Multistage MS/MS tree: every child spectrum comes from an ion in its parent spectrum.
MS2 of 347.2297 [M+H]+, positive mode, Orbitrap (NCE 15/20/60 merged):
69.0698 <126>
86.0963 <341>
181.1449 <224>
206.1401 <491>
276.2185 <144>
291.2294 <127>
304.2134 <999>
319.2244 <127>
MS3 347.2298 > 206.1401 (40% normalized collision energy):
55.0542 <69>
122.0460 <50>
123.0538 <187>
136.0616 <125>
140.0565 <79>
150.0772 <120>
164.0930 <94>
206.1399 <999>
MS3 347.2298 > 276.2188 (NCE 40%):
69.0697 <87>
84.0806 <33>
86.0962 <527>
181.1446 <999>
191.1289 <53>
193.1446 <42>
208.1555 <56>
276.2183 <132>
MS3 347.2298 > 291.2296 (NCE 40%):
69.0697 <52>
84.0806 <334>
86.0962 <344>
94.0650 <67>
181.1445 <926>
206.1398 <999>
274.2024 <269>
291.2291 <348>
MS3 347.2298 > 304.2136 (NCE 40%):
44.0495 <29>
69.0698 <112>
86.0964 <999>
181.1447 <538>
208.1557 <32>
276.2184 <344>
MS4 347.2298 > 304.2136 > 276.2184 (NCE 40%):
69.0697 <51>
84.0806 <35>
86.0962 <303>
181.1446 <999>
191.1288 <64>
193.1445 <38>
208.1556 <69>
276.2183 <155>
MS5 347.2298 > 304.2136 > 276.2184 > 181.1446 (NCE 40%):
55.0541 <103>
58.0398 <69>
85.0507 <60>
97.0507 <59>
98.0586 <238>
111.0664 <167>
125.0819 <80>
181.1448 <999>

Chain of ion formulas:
C16H27N8O+ -(CN2O)-> C15H27N6+
Q: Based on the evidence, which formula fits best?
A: C16H26N8O
Q: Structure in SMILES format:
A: CCC(C)C(C(=O)Nc1n[nH]c(CCC2CCCC2)n1)n1cnnn1
